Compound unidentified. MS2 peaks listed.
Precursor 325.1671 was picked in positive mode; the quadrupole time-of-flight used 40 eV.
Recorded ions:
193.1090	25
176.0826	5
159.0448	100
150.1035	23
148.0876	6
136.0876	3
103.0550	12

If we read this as [M+H]+, the neutral should be 325.1671 - 1.0073 = 324.1598 Da.
10 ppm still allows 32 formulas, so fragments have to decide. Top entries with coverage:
C11H20N10S +1.6 ppm, 100%
C18H20N4O2 +3.7 ppm, 100%
C13H21ClN8 +6.3 ppm, 100%
Equal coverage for C18H20N4O2 and C11H20N10S in the MS/MS; the formula we report is C18H20N4O2 (+3.7 ppm, RDBE 11).
Key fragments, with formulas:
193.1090 C9H13N4O+, loss of C9H8O
176.0826 C9H10N3O+, loss of C9H11NO
159.0448 C10H7O2+, loss of C8H14N4
150.1035 C8H12N3+, loss of C10H9NO2
148.0876 C8H10N3+, loss of C10H11NO2
136.0876 C7H10N3+, loss of C11H11NO2
103.0550 C8H7+, loss of C10H14N4O2
Observed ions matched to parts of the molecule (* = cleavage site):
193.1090 *C(=O)N1CCCC(c2n[nH]c(C)n2)C1
159.0448 *C(=O)c1cc2c(C)cccc2o1
150.1035 *CCCC(C*)c1n[nH]c(C)n1
148.0876 *CCCC(C*)c1n[nH]c(C)n1
Annotated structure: 1-(4-methyl-1-benzofuran-2-carbonyl)-3-(5-methyl-1H-1,2,4-triazol-3-yl)piperidine (C18H20N4O2), Cc1nc(C2CCCN(C(=O)c3cc4c(C)cccc4o3)C2)n[nH]1
